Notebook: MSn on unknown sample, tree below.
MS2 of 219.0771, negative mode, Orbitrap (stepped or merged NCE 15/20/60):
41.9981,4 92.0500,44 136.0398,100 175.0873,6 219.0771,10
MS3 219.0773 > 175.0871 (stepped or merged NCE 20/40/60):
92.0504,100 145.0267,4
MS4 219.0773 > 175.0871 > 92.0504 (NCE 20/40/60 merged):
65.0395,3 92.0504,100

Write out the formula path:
C11H11N2O3- -(CO2)-> C10H11N2O- -(C4H5NO)-> C6H6N-
Question: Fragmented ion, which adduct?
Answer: [M-H]-
Question: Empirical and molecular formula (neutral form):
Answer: C11H12N2O3
Question: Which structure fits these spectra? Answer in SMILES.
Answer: O=C(Nc1cccc(C(=O)O)c1)NC1CC1
